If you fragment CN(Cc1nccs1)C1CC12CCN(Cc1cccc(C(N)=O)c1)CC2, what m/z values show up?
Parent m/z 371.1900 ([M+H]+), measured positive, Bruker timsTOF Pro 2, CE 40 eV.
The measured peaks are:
m/z        Height     Annotation
77.0391    23         C6H5+
80.0506    43         C5H6N+
81.0582    55         C5H7N+
109.0891   100        C7H11N+
111.0898   22
116.0496   21         C8H6N+
134.0604   73         C8H8NO+
243.1484   59         C15H19N2O+
CCS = 191.4
